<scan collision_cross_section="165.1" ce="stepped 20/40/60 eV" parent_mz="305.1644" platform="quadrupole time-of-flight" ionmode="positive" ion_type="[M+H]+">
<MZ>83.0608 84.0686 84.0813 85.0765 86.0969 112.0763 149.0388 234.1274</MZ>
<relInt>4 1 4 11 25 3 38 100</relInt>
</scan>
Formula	C12H24N4O3S
Smiles	CCNC(=O)N1CCN(S(=O)(=O)N2CCCCC2)CC1
